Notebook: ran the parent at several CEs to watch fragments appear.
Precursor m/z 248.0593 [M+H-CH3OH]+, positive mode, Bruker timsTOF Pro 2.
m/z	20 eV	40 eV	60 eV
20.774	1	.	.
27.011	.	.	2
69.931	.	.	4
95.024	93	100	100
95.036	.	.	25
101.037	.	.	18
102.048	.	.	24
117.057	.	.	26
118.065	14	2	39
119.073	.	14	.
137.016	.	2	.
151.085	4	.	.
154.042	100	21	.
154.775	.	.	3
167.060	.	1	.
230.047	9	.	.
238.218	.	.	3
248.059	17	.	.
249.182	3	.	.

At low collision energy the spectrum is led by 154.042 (C8H9ClN+); at high energy, 95.024 (C4H3N2O+) takes over.
Q: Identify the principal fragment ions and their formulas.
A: 154.042 C8H9ClN+, 119.073 C8H9N+, 118.065 C8H8N+, 117.057 C8H7N+, 102.048 C8H6+, 101.037 C8H5+, 95.024 C4H3N2O+
Q: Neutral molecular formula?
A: C13H14ClN3O2
Q: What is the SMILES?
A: N(CC(OC)c1cccc(Cl)c1)C(=O)c1cnc[nH]1
Q: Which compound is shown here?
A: N-[2-(3-chlorophenyl)-2-methoxyethyl]-1H-imidazole-5-carboxamide
